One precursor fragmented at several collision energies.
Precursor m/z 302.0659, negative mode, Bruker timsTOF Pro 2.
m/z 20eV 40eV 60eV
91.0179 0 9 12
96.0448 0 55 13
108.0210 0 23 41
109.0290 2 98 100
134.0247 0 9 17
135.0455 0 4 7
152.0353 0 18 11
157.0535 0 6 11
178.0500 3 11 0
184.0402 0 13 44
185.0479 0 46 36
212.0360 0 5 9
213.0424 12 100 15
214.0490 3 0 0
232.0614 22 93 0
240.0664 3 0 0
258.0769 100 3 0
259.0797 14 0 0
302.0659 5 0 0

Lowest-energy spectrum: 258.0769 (C14H12NO4-) on top. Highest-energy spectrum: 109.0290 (C6H5O2-) on top.
Q: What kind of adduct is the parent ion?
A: [M-H]-
Q: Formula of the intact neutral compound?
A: C15H13NO6
Q: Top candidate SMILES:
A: O=C(O)c1ccc(CNC(=O)c2cccc3c2OCCO3)o1
Q: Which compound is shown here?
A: 5-{[(2,3-dihydro-1,4-benzodioxin-5-yl)formamido]methyl}furan-2-carboxylic acid
